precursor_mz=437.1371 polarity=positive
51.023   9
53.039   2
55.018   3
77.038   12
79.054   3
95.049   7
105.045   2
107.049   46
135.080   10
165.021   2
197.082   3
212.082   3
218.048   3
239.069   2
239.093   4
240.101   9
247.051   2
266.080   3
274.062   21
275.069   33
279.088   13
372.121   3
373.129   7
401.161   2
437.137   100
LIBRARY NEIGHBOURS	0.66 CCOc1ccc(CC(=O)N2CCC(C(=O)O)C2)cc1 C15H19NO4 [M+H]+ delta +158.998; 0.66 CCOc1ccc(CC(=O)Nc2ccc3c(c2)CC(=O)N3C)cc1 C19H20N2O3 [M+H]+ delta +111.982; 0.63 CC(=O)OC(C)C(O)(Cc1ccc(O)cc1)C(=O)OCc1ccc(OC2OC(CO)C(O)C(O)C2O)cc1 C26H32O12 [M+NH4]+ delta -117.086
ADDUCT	[M+H]+
NEUTRAL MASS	436.1302
FORMULA	C23H21ClN4O3
GROUPS	amide, methoxy, benzene ring, imidazole, aryl chloride
SMILES	CCOc1ccc(CC(=O)Nc2cc(-c3cn4nc(OC)ccc4n3)ccc2Cl)cc1
INSTRUMENT	Orbitrap ID-X, MSn scans merged into one pseudo-MS2
COLLISION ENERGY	NCE 20/40/60 merged
